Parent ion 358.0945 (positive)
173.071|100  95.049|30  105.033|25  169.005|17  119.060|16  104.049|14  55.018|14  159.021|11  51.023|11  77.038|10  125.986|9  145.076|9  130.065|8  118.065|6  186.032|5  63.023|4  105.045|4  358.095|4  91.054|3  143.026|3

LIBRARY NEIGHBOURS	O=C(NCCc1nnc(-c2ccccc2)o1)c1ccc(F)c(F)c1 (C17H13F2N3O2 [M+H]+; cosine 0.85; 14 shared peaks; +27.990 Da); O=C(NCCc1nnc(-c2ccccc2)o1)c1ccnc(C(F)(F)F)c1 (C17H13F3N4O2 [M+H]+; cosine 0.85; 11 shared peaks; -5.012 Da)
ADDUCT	[M+H]+
CANDIDATE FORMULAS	C10H19F4NO6S (+0.8 ppm), C18H16ClN3O3 (-2.2 ppm), C18H19Cl2F2N (+2.7 ppm); 52 CHNOPSFCl formulas within 5 ppm
FORMULA	C18H16ClN3O3
SMILES	COc1cc(Cl)cc(C(=O)NCCc2nnc(-c3ccccc3)o2)c1
INSTRUMENT	Orbitrap ID-X, MSn scans merged into one pseudo-MS2
COLLISION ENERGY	NCE 20/30/40/60 merged
